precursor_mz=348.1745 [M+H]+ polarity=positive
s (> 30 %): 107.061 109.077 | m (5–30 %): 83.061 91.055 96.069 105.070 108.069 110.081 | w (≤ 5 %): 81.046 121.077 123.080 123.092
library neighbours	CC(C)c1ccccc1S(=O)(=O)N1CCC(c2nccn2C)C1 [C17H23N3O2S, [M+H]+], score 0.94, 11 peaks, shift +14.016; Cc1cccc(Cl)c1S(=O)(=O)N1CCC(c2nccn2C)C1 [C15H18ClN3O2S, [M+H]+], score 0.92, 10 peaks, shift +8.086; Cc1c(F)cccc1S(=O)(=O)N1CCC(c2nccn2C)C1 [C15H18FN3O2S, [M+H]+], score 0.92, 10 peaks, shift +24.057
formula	C18H25N3O2S
diagnostic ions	91.055 = benzyl/tropylium
smiles	CCC(C)c1ccc(S(=O)(=O)N2CCC(c3nccn3C)C2)cc1
name	2-{1-[4-(butan-2-yl)benzenesulfonyl]pyrrolidin-3-yl}-1-methyl-1H-imidazole
instrument	Bruker timsTOF Pro 2
collision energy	60 eV
ccs	187.2
